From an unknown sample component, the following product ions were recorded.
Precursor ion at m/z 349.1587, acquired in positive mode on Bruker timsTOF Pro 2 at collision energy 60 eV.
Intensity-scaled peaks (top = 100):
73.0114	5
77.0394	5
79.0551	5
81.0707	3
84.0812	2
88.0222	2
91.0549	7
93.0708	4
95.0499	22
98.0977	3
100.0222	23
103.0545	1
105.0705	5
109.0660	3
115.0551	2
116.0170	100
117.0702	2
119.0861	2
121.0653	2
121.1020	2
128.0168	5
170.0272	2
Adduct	[M+H]+
Formula	C18H24N2O3S
Smiles	Cc1ccc(C2CCCCCN2C(=O)CCn2c(C)csc2=O)o1
